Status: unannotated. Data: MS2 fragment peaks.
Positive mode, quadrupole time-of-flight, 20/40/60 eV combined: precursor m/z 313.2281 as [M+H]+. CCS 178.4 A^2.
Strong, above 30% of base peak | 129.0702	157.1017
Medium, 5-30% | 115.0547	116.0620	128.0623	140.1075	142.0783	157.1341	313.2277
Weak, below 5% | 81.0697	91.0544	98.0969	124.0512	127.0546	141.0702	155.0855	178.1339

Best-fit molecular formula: C20H28N2O. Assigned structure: CC(=O)NC1CCC(NC2CC3CCCc4cccc2c43)CC1.
